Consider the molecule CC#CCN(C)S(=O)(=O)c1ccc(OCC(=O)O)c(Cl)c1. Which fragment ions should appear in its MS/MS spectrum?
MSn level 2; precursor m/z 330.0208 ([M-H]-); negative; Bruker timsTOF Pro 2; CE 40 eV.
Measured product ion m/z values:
intense, 30-100%: 125.9875 141.9843 189.9502 272.0140
moderate, 5-30%: 125.9849 125.9937 219.9834 272.0244
faint, 0-5%: 155.0126 184.0038
Ion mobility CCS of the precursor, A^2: 169.9
